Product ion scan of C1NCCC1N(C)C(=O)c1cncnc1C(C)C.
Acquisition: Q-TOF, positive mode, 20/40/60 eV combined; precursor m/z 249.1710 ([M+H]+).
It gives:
Tall, > 30 %: [249.172	149.072	131.061]
Medium, 5–30 %: [104.051	121.077	178.098	77.040	182.129	119.061	220.145	94.066	101.109]
Short, ≤ 5 %: [107.061]
CCS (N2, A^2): 163.6
